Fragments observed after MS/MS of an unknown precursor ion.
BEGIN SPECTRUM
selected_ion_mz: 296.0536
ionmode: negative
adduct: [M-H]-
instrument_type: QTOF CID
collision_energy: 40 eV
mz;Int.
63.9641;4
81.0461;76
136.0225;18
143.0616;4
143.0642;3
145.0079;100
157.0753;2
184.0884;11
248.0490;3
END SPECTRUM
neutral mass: 297.0606
precursor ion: C12H14N3O2S2-
formula: C12H15N3O2S2
smiles: CSCc1ccccc1NS(=O)(=O)c1cnn(C)c1
